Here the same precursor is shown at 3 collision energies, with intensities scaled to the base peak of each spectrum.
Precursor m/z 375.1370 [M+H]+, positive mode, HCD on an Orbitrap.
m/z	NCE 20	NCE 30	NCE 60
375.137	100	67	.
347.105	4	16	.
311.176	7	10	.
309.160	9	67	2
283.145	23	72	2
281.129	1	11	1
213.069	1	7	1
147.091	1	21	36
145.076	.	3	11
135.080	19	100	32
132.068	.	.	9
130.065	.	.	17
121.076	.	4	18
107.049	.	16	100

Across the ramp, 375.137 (C19H23N2O4S+) is the base peak at the low end and 107.049 (C7H7O+) at the high end.
FORMULA	C19H22N2O4S
SMILES	CCOc1ccc(CC(=O)Nc2ccc(N3CCCS3(=O)=O)cc2)cc1
